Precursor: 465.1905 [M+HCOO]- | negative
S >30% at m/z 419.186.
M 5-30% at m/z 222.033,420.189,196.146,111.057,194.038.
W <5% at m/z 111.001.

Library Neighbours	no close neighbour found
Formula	C21H29ClN4O3
Precursor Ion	C22H30ClN4O5-
Fragments	419.186 C21H28ClN4O3-; 222.033 C11H9ClNO2-; 196.146 C10H18N3O-
Groups	amide, urea, benzene ring, piperidine, piperazine, aryl chloride
Smiles	O=C(NCCCC(=O)N1CCN(C(=O)N2CCCCC2)CC1)c1ccc(Cl)cc1
Instrument	Bruker timsTOF Pro 2
Collision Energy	20/40/60 eV combined
Ccs	211.8
